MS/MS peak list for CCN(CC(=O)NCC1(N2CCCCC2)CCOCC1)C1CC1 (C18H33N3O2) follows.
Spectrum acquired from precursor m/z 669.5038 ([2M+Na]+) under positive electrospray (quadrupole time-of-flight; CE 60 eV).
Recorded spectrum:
DOMINANT (over 30%): 346.2475
INTERMEDIATE (5 to 30%): 182.1541
CCS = 271.5
